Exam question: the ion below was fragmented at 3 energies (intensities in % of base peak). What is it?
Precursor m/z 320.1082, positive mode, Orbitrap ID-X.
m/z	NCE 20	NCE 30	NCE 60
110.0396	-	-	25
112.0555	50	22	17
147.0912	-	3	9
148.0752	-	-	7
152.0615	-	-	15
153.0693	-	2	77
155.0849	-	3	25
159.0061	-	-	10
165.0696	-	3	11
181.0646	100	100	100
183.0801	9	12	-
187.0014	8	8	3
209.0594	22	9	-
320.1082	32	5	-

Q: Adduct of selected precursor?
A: [M+H]+
Q: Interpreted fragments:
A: 209.0594 C14H9O2+, 183.0801 C13H11O+, 181.0646 C13H9O+, 165.0696 C13H9+, 155.0849 C12H11+, 153.0693 C12H9+, 152.0615 C12H8+, 112.0555 C6H7FN+
Q: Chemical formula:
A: C20H14FNO2
Q: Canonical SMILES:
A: O=C(Cc1coc2ccc3ccccc3c12)Nc1ccccc1F
